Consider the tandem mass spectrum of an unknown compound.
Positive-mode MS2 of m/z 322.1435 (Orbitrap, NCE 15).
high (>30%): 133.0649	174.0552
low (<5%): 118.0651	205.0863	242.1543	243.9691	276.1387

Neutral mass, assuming [M+H]+: 322.1435 - 1.0073 = 321.1362 Da.
Only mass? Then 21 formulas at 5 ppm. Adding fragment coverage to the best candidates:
C20H19NO3 -0.8 ppm, 98%
C14H20N5O2P +2.4 ppm, 93%
C13H16FN7O2 +4.0 ppm, 93%
C17H20FNO4 -4.4 ppm, 96%
C8H22F2N5O4P -4.7 ppm, 94%
Equal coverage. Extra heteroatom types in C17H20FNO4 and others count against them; C20H19NO3 stands (-0.8 ppm, RDBE 12).
Explaining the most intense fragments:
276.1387 C19H18NO+, loss of formic acid (or H2O + CO) (CH2O2)
174.0552 C10H8NO2+, loss of C10H12O
133.0649 C9H9O+, loss of C11H11NO2
Identified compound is Auxinole; C20H19NO3; c1(C(CC(=O)c2ccc(C)cc2C)C(=O)O)c[nH]c2ccccc12
